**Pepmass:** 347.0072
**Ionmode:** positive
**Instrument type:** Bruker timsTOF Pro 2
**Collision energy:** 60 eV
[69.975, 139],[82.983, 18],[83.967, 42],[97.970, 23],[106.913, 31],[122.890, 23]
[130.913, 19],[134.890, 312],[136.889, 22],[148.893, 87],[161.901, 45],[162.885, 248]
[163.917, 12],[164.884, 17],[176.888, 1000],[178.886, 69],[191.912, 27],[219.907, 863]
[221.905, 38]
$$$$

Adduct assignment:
[M+H]+
Elemental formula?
C12H15BrN2O3S
For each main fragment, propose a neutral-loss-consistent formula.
219.907 C5H3BrNO2S+, 176.888 C3BrNOS+, 162.885 C3BrOS+, 161.901 C3HBrNS+, 148.893 C2BrNS+
Putative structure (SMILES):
COc1nsc(C(=O)N2CCCC3COCC32)c1Br
Library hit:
rac-5-[(4aR,7aS)-octahydrofuro[3,4-b]pyridine-1-carbonyl]-4-bromo-3-methoxy-1,2-thiazole
